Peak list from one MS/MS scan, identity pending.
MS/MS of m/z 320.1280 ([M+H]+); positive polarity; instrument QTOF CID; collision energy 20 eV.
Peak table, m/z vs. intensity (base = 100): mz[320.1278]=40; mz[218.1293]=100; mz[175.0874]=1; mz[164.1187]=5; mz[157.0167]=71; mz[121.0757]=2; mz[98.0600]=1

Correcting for [M+H]+, the parent compound comes out at 320.1280 - 1.0073 = 319.1207 Da.
formula_candidates=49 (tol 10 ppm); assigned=C15H18ClN5O; error=+2.3 ppm; rdbe=9
Fragment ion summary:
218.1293 C12H16N3O+, loss of C3H3ClN2
164.1187 C9H14N3+, loss of C6H5ClN2O
157.0167 C6H6ClN2O+, loss of C9H13N3
Fragment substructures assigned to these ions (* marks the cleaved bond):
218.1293 *CCC(=O)N1CCN(c2ccccn2)CC1
164.1187 *N1CCN(c2ccccn2)CC1
157.0167 *C(=O)CCn1cc(Cl)cn1
The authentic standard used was 3-(4-chloro-1H-pyrazol-1-yl)-1-[4-(pyridin-2-yl)piperazin-1-yl]propan-1-one, C15H18ClN5O, SMILES C1CN(C(=O)CCn2cc(Cl)cn2)CCN1c1ccccn1.
